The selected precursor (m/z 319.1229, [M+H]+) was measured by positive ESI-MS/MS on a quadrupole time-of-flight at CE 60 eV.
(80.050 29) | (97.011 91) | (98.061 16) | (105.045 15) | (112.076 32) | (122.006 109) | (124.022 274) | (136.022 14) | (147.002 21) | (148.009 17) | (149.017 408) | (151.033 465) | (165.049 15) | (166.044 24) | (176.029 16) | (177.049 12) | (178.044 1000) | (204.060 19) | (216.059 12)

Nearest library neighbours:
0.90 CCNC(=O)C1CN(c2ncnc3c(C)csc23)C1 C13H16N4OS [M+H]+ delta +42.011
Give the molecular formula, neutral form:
C15H18N4O2S
Precursor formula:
C15H19N4O2S+
Can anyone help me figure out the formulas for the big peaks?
178.044 C8H8N3S+; 151.033 C7H7N2S+; 149.017 C7H5N2S+; 112.076 C6H10NO+
Suggested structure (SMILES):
CC(=O)N1CCOC2(C1)CN(c1ncnc3c(C)csc13)C2
